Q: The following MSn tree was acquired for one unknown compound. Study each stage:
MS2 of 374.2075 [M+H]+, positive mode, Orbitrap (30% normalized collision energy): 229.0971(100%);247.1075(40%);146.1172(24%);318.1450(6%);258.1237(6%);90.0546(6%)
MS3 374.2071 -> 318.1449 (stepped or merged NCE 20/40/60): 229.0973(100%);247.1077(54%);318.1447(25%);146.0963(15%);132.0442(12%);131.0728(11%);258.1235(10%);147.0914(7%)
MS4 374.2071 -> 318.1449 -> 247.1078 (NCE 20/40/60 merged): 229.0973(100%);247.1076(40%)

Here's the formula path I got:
C20H28N3O4+ -(C4H8)-> C16H20N3O4+
- Neutral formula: C20H27N3O4
- SMILES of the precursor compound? CCC(C)N(CC(=O)OC)C(=O)c1nn(-c2ccc(C(C)C)cc2)cc1O
